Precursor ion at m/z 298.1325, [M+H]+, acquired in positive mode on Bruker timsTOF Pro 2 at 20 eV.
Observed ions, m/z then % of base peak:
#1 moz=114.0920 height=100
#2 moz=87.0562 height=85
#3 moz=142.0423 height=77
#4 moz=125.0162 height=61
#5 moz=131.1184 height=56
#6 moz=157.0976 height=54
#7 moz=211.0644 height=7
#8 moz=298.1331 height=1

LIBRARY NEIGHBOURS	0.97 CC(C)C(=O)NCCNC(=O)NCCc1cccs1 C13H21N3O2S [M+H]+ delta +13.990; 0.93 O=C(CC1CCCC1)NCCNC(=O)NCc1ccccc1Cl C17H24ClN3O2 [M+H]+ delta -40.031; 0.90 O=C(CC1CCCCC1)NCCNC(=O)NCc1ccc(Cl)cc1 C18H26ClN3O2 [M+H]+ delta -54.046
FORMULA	C14H20ClN3O2
GROUPS	amide; urea; benzene ring; aryl chloride
SMILES	CC(C)C(=O)NCCNC(=O)NCc1ccccc1Cl
